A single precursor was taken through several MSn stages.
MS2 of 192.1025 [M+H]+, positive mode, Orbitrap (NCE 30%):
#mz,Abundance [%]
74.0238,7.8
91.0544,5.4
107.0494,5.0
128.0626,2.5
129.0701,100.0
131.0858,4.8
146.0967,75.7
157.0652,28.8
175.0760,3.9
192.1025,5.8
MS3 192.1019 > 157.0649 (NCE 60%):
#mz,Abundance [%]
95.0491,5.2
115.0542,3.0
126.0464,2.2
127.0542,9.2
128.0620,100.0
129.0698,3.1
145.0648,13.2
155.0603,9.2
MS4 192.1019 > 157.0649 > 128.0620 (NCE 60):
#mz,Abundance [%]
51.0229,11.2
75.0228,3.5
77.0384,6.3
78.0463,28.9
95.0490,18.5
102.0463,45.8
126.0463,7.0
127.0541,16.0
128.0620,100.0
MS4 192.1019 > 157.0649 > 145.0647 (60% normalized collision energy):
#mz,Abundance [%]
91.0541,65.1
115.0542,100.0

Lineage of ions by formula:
C11H14NO2+ -(H5NO)-> C11H9O+ -(CHO)-> C10H8+
C11H14NO2+ -(H5NO)-> C11H9O+ -(C)-> C10H9O+
So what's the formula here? C11H13NO2
Molecular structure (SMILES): C1CC(c2ccccc2)NC1C(=O)O
Best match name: (2R,5R)-5-Phenylpyrrolidine-2-carboxylic acid
